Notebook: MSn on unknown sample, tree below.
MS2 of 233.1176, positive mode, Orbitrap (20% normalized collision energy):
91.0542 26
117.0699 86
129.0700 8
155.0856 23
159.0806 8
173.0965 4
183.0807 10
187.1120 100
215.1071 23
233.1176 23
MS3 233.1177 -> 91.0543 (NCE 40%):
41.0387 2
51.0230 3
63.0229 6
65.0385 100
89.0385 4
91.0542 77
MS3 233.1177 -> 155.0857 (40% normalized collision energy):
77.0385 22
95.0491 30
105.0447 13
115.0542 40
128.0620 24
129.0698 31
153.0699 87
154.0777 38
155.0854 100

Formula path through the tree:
C14H17O3+ -(C7H10O3)-> C7H7+
C14H17O3+ -(C2H6O3)-> C12H11+
1. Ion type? [M+H]+
2. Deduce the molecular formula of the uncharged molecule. C14H16O3
3. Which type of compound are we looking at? Kavalactones
4. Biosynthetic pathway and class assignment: Shikimates and Phenylpropanoids / Styrylpyrones
5. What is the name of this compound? Dihydrokavain
6. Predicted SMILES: COC1=CC(=O)OC(CCc2ccccc2)C1
